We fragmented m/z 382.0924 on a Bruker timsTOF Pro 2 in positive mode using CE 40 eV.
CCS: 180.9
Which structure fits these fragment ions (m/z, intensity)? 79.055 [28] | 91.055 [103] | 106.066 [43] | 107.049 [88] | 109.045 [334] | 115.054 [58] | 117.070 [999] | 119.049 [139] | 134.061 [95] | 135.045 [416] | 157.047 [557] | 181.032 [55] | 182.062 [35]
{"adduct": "[M+H]+", "formula": "C18H17F2NO4S", "smiles": "O=C(Cc1ccccc1OC(F)F)NC1CS(=O)(=O)Cc2ccccc21"}
